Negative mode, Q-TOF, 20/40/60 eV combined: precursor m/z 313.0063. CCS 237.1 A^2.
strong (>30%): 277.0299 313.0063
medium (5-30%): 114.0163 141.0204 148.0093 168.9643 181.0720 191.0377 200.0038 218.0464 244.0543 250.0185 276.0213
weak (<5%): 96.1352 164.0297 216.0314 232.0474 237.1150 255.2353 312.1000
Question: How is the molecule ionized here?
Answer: [M-H]-
Question: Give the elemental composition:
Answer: C13H7ClN6S
Question: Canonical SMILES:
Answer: [nH]1c(Sc2ncc(C#N)cc2Cl)nnc1-c1ccncc1
